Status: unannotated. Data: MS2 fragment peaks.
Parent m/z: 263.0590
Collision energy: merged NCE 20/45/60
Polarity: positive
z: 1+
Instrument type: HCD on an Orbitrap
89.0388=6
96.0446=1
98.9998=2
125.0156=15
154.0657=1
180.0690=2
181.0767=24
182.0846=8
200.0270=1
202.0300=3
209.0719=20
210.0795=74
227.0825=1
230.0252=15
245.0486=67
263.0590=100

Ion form [M+H]+; neutral M computed as 263.0590 - 1.0073 = 262.0517.
Candidates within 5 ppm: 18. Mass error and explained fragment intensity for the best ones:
C5H13Cl2FN6O +2.0 ppm, 74%
C10H14O6S +2.3 ppm, 38%
C13H11ClN2O2 +3.1 ppm, 92%
C12H11N2O3P +3.8 ppm, 60%
The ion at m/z 181.0767 discriminates the candidates: C13H11ClN2O2 gives C12H9N2+, while C5H13Cl2FN6O offers no subformula.
Most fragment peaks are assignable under C13H11ClN2O2, so it is kept (+3.1 ppm, RDBE 9).
Product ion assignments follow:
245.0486 C13H10ClN2O+, loss of water (H2O)
210.0795 C13H10N2O+, loss of ClH2O
209.0719 C13H9N2O+, loss of ClH3O
181.0767 C12H9N2+, loss of CH3ClO2
125.0156 C7H6Cl+, loss of C6H6N2O2; chlorobenzyl
Record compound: Clonixin [C13H11ClN2O2] Cc1c(Cl)cccc1Nc1ncccc1C(=O)O
Likely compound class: Organoheterocyclic compounds > Pyridines and derivatives > Pyridinecarboxylic acids and derivatives
